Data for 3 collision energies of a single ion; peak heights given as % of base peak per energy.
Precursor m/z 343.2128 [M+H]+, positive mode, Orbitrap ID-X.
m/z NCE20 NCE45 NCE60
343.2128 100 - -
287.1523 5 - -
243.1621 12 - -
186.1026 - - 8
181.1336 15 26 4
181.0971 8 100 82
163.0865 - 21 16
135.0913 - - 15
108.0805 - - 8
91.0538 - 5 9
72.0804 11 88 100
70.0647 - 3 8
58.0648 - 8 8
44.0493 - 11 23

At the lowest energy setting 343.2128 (C19H27N4O2+) is the base peak; at the highest, 72.0804 (C4H10N+) is.
- Assign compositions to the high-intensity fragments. 181.1336 C10H17N2O+, 181.0971 C9H13N2O2+, 163.0865 C9H11N2O+, 135.0913 C8H11N2+, 72.0804 C4H10N+, 44.0493 C2H6N+
- Deduce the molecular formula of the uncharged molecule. C19H26N4O2
- SMILES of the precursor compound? CC(C)(C)OC(=O)N1CCCN(c2[nH]ncc2-c2ccccc2)CC1
